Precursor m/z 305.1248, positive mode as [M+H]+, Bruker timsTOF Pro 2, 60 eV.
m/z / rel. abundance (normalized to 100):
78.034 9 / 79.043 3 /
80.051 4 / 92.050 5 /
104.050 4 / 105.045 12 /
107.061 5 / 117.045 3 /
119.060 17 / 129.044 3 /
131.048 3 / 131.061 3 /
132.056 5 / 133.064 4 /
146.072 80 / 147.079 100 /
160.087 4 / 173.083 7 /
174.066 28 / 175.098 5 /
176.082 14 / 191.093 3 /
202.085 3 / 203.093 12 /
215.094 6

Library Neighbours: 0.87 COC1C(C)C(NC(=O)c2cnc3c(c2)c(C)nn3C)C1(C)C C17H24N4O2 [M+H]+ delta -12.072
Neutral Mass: 304.1172
Formula: C14H16N4O4
Precursor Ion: C14H17N4O4+
Smiles: c1(C(=O)NC2CCOC2C(=O)O)cnc2c(c1)c(C)nn2C
